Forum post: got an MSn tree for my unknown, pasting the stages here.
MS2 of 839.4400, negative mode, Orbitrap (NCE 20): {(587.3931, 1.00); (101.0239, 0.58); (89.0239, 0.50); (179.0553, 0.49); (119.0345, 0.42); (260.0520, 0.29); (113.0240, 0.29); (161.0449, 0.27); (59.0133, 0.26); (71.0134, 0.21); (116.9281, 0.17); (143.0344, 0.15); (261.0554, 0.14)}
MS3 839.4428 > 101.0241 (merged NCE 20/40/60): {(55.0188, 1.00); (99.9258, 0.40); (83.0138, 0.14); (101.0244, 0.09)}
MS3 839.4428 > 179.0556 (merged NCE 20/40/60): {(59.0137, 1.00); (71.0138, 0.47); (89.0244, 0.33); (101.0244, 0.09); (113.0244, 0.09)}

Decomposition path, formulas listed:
C43H67O16- -(C39H62O13)-> C4H5O3-
C43H67O16- -(C37H56O10)-> C6H11O6-
ADDUCT: [M+HCOO]-
FORMULA: C42H66O14
CLASS: Terpene glycosides
NP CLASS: Terpenoids; Triterpenoids; Ursane and Taraxastane triterpenoids
SMILES: CC1CCC2(C(=O)OC3OC(CO)C(O)C(O)C3O)CCC3(C(=O)O)C(=CCC4C5(C)CCC(OC6OC(C)C(O)C(O)C6O)C(C)(C)C5CCC43C)C2C1C
NAME: Quinovic acid 3-O-(6-deoxy-beta-D-glucopyranoside) 28-O-beta-D-glucopyranosyl ester
REPORTED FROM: Uncaria tomentosa, Tetraena coccinea, Sinoadina racemosa, Tetraena alba
